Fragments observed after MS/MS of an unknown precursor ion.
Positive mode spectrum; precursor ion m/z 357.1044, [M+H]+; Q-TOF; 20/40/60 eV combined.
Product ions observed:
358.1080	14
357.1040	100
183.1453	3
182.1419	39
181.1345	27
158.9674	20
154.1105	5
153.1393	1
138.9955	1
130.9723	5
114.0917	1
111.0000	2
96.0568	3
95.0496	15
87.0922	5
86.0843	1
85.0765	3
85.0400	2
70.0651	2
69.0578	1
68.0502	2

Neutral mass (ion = [M+H]+): 357.1044 - 1.0073 = 356.0971 Da.
How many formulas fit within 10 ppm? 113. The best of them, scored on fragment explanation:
C12H22FN2O5PS 0.0 ppm, 88%
C13H22ClFN2O4S -0.5 ppm, 88%
C11H18F2N4O5S +1.5 ppm, 88%
C16H21ClN2O3S +2.8 ppm, 88%
C15H21N2O4PS +3.3 ppm, 88%
Although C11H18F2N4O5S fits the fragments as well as C16H21ClN2O3S does, the formula is C16H21ClN2O3S (+2.8 ppm, RDBE 7).
Sub-formulas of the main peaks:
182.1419 C10H18N2O+, loss of C6H4ClO2S
181.1345 C10H17N2O+, loss of C6H5ClO2S
158.9674 C6H4ClOS+, loss of C10H18N2O2
154.1105 C8H14N2O+, loss of C8H8ClO2S
130.9723 C5H4ClS+, loss of C11H18N2O3
95.0496 C6H7O+, loss of C10H15ClN2O2S
87.0922 C4H11N2+, loss of C12H11ClO3S
Proposed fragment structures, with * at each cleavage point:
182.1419 *C1(C(=O)N2CCC(N)C2)CCCC1
181.1345 *C1(C(=O)N2CCC(N)C2)CCCC1
95.0496 *C(=O)C1(*)CCCC1
87.0922 *N1CCC(N)C1
Output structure NC1CCN(C(=O)C2(S(=O)(=O)c3ccc(Cl)cc3)CCCC2)C1, formula C16H21ClN2O3S.
Be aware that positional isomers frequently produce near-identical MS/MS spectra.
